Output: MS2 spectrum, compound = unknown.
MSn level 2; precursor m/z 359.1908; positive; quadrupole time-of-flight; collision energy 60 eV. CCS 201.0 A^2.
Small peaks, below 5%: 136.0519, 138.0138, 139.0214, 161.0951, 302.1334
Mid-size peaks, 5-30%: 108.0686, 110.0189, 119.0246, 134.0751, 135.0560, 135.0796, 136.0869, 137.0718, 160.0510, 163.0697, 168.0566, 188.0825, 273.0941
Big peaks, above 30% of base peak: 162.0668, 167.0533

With [M+H]+ as the ion type, we get M = 359.1908 - 1.0073 = 358.1835.
55 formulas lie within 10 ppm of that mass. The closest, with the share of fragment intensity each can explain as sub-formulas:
C16H27FN4O2S -1.0 ppm, 94%
C11H28ClFN8S +1.4 ppm, 94%
C19H26N4OS +2.2 ppm, 97%
C11H22N10O4 +2.7 ppm, 87%
The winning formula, C19H26N4OS, shows a +2.2 ppm deviation and RDBE 9.
The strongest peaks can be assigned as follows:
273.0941 C14H15N3OS+, loss of C5H12N
188.0825 C10H10N3O+, loss of C9H17NS
167.0533 C9H11OS+, loss of C10H16N4
162.0668 C8H8N3O+, loss of C11H19NS
160.0510 C8H6N3O+, loss of C11H21NS
136.0869 C7H10N3+, loss of C12H17NOS
119.0246 C6H3N2O+, loss of C13H24N2S
110.0189 C6H6S+, loss of C13H21N4O
108.0686 C6H8N2+, loss of C13H19N2OS
Cleavage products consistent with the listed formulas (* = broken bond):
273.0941 *N(*)c1ccc(NC(=O)c2cc(CCC)c(C)s2)cn1
167.0533 *C(=O)c1cc(CCC)c(C)s1
119.0246 *C(=O)Nc1ccc(*)nc1
110.0189 *Cc1cc(*)sc1C
Structure: CCCc1cc(C(=O)Nc2ccc(N3CCN(C)CC3)nc2)sc1C (C19H26N4OS).
